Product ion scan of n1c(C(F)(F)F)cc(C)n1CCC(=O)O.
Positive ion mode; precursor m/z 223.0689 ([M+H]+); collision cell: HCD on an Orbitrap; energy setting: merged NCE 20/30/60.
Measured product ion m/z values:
55.0176=100.0%,73.0281=5.8%,131.0413=2.2%,149.0519=2.4%,151.0477=5.8%,205.0586=40.5%,223.0694=10.5%
